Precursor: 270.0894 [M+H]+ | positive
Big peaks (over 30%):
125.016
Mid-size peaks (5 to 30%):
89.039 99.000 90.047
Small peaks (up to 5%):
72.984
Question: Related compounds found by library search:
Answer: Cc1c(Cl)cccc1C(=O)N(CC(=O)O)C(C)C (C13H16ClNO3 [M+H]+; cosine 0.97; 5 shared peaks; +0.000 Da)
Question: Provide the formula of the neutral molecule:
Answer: C13H16ClNO3
Question: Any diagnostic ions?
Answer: 125.016 = chlorobenzyl
Question: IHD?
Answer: 6
Question: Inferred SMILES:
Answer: COC(=O)C(C)(C)NC(=O)Cc1ccc(Cl)cc1
Question: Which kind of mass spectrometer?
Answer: Bruker timsTOF Pro 2
Question: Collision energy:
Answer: 60 eV
Question: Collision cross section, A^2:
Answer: 158.3
